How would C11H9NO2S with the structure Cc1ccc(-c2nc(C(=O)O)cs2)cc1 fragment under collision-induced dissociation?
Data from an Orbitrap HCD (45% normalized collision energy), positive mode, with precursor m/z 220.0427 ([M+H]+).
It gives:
M/Z	220.0428	174.0374	159.0138	147.0263	142.0651	130.0651	117.0573	56.9793
Int.	0.54	1.00	0.16	0.15	0.05	0.57	0.06	0.35
